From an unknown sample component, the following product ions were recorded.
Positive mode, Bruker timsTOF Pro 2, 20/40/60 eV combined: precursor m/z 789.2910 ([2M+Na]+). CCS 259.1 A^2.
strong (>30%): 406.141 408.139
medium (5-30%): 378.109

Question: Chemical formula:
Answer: C20H22ClN5O
Question: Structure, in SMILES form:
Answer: CCc1nnc(C23CCC2CCN3Cc2ccn(-c3ccc(Cl)cc3)n2)o1
